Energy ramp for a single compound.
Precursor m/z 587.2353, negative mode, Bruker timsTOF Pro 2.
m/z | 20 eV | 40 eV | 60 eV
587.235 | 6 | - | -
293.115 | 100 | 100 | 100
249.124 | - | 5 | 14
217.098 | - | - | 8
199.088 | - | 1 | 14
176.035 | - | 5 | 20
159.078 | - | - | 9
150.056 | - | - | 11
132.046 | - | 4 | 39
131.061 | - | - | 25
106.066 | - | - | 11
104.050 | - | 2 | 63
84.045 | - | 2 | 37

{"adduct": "[2M-H]-", "fragments": "293.115 C14H17N2O5-; 249.124 C13H17N2O3-; 199.088 C12H11N2O-; 176.035 C9H6NO3-; 150.056 C8H8NO2-; 132.046 C8H6NO-; 131.061 C8H7N2-; 106.066 C7H8N-", "formula": "C14H18N2O5", "smiles": "COC1COCC1NC(=O)NCc1cccc(C(=O)O)c1"}
